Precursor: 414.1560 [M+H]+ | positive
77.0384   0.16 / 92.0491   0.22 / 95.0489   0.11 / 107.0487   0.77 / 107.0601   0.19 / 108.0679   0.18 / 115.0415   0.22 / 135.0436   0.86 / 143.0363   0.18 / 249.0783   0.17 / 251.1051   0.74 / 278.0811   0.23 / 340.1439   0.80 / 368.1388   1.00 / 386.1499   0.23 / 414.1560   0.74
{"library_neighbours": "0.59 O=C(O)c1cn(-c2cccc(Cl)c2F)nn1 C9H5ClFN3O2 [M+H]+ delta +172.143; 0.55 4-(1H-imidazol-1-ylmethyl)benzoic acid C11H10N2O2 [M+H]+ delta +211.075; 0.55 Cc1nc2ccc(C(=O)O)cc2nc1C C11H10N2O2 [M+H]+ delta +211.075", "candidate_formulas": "C23H19N5O3 (-0.2 ppm), C18H28ClN5S2 (+3.0 ppm), C22H23NO7 (+3.1 ppm), C20H26ClF2N3S (-4.1 ppm); 69 CHNOPSFCl formulas within 5 ppm", "formula": "C23H19N5O3", "fragments": "135.0436 C8H7O2+, 115.0415 C8H5N+, 107.0601 C6H7N2+, 107.0487 C7H7O+, 92.0491 C6H6N+", "diagnostic_ions": "77.0384 = phenyl", "smiles": "O=C(O)c1ccc(Cn2cc(-c3ccc(C(=O)NCc4cccnc4)cc3)nn2)cc1", "instrument": "Orbitrap ID-X, MSn scans merged into one pseudo-MS2", "collision_energy": "merged NCE 20/30/40/60"}
